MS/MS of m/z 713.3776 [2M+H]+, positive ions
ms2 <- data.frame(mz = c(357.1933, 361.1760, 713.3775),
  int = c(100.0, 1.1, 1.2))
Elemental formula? C19H24N4O3. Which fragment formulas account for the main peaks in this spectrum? 357.1933 C19H25N4O3+. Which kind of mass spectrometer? Bruker timsTOF Pro 2. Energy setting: 20 eV. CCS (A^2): 262.8.
